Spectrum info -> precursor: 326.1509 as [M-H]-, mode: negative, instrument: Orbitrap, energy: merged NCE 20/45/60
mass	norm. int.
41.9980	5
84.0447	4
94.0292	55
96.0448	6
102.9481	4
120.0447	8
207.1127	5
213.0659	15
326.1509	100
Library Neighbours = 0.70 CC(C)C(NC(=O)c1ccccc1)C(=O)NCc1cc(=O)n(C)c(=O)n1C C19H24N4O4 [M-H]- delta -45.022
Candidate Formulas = C18H21N3O3 (-0.4 ppm), C9H23FN7O3P (-0.7 ppm), C10H23ClFN7O2 (-1.2 ppm), C11H21N9OS (-2.4 ppm), C12H27Cl2N5O (-3.3 ppm); 17 CHNOPSFCl formulas within 5 ppm
Formula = C18H21N3O3
Diagnostic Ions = 41.9980 = cyanate
Rdbe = 10
Smiles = c1cccc(NC(=O)c2ccc(=O)n(CCN3CCOCC3)c2)c1
Name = 1-[2-(MORPHOLIN-4-YL)ETHYL]-6-OXO-N-PHENYL-1,6-DIHYDROPYRIDINE-3-CARBOXAMIDE
